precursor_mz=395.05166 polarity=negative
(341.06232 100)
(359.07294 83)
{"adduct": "[M+Cl]-", "neutral_mass": "360.0815", "formula": "C14H19BCl2N2O4", "fragments": "359.07294 C14H18BCl2N2O4-; 341.06232 C14H16BCl2N2O3-", "class": "Benzenoids > Benzene and substituted derivatives > Benzoic acids and derivatives", "smiles": "CC(C)CC(NC(=O)CNC(=O)c1cc(Cl)ccc1Cl)B(O)O", "name": "Ixazomib", "instrument": "Orbitrap ID-X", "collision_energy": "NCE 20%"}
